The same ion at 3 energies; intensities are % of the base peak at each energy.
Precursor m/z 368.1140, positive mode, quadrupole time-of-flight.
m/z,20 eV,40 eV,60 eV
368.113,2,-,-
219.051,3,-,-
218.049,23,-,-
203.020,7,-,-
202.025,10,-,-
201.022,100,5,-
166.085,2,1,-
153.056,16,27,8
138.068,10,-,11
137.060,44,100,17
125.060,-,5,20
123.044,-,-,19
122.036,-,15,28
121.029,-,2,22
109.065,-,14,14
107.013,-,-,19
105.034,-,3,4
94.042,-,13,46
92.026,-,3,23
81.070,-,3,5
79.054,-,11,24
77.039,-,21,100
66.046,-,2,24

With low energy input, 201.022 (C8H9O4S+) is the prominent product ion; with high energy input, 77.039 (C6H5+) is.
- which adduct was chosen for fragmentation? [M+H]+
- Molecular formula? C15H20F3NO4S
- Identify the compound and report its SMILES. COc1ccc(S(=O)(=O)NC2CCCC(C(F)(F)F)C2)cc1OC
